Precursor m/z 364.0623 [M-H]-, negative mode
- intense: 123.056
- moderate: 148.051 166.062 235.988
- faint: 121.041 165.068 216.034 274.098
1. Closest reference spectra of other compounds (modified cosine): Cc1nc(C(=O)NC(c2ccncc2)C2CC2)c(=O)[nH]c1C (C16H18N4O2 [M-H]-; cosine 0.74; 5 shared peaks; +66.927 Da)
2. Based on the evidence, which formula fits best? C17H17Cl2N3O2
3. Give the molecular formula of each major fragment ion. 166.062 C7H8N3O2-; 165.068 C8H9N2O2-; 148.051 C7H6N3O-; 123.056 C6H7N2O-
4. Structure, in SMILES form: Cc1nc(C(=O)N2CCc3cc(Cl)c(Cl)cc3C2C)c(=O)[nH]c1C
5. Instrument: Bruker timsTOF Pro 2
6. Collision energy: 60 eV
7. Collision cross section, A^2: 189.8
